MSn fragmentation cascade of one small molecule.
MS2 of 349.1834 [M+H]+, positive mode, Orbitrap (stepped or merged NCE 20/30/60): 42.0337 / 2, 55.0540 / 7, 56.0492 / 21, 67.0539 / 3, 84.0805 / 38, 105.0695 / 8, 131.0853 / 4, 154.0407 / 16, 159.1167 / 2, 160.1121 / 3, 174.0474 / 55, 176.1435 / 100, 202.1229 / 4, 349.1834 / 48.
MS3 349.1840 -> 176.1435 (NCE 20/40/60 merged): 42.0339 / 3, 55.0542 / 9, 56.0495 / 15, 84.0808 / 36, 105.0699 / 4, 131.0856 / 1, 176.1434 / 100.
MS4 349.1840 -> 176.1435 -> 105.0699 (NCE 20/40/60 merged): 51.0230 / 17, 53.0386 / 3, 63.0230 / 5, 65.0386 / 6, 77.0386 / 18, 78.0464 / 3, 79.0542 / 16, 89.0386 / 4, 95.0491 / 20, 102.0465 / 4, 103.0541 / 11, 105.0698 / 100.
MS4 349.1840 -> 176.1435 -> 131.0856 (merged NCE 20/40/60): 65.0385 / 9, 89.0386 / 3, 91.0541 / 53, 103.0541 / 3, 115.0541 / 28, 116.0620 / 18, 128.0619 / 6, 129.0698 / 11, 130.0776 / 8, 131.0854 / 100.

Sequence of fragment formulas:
C18H23F2N4O+ -(C6H5F2N3O)-> C12H18N+ -(C4H9N)-> C8H9+
C18H23F2N4O+ -(C6H5F2N3O)-> C12H18N+ -(C2H7N)-> C10H11+
So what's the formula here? C18H22F2N4O
Structure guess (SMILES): Cc1ccccc1C1CCN(C(=O)Nc2ccn(CC(F)F)n2)CC1
